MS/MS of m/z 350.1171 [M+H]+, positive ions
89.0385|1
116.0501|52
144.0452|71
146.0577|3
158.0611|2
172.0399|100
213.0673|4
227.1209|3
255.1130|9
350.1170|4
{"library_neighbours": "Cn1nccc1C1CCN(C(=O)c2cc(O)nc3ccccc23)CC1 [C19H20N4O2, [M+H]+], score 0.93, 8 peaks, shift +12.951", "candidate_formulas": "C16H19N3O4S (+0.6 ppm), C16H16F5NO2 (-0.8 ppm), C8H18ClF2N7O4 (+6.1 ppm), C12H25ClFNO5S (-8.0 ppm), C9H19F3N5O4P (-8.2 ppm); 83 CHNOPSFCl formulas within 10 ppm", "formula": "C16H19N3O4S", "fragments": "172.0399 C10H6NO2+; 144.0452 C9H6NO+; 116.0501 C8H6N+", "name": "N-[1-(2-hydroxyquinoline-4-carbonyl)piperidin-3-yl]methanesulfonamide", "smiles": "CS(=O)(=O)NC1CCCN(C(=O)c2cc(O)nc3ccccc23)C1", "instrument": "Bruker timsTOF Pro 2", "collision_energy": "40 eV", "ccs": "172.5"}
